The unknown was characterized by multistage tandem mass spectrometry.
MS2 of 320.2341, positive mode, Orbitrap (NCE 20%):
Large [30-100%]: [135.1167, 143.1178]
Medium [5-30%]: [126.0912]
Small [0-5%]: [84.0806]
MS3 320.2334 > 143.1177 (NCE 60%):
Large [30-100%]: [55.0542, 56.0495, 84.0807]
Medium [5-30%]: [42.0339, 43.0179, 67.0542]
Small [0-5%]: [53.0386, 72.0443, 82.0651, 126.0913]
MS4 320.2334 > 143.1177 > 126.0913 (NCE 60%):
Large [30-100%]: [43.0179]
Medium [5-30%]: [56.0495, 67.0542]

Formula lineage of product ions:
C18H30N3O2+ -(C11H15NO)-> C7H15N2O+ -(H3N)-> C7H12NO+
Fragmented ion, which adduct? [M+H]+
Which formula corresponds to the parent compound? C18H29N3O2
Based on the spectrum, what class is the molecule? Organoheterocyclic compounds > Piperidines > N-acylpiperidines
Translate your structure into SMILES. CC(=O)N1CCC(NC(=O)NC23CC4CC(CC(C4)C2)C3)CC1
